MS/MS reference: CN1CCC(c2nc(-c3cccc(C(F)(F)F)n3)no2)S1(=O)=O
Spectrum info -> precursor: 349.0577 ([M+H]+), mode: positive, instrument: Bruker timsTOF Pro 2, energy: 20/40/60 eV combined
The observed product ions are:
98.0606:2 146.0218:2[C6H3F3N+] 168.0375:5 188.0437:21[C7H5F3N3+] 242.0544:69[C10H7F3N3O+] 349.0584:100[C12H12F3N4O3S+]
